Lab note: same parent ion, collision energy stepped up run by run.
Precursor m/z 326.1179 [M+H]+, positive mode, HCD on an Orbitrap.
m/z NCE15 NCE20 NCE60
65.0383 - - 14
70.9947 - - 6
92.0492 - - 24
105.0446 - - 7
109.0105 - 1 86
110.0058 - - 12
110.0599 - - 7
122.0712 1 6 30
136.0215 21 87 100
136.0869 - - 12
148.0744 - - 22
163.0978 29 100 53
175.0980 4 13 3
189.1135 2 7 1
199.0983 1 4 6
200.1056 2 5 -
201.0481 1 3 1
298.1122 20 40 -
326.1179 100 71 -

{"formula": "C15H15N7S", "smiles": "Cc1cc(NCc2cn(-c3cccs3)nn2)n2nc(C)cc2n1"}
